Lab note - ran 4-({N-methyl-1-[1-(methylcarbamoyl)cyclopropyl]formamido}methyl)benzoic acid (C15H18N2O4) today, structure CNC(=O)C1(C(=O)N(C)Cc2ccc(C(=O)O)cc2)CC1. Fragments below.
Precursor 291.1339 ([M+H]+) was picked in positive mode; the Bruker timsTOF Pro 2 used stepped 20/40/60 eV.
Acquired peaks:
+++, above 30% of base peak: 135.0449 [C8H7O2+], 107.0502 [C7H7O+]. ++, 5-30%: 260.0927 [C14H14NO4+], 148.0767 [C9H10NO+], 126.0558 [C6H8NO2+], 77.0397 [C6H5+]. +, below 5%: 291.1336 [C15H19N2O4+], 146.0607 [C9H8NO+].
CCS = 166.9
